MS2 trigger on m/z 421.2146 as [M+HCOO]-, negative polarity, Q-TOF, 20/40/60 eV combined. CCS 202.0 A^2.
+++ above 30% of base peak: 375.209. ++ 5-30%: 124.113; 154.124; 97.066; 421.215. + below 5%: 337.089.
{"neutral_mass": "376.2162", "fragments": "375.209 C21H28FN2O3-, 154.124 C9H16NO-, 124.113 C8H14N-", "formula": "C21H29FN2O3", "smiles": "O=C(NC1CCOC(c2ccc(F)cc2)C1)N1CCOCC2(CCCC2)C1"}
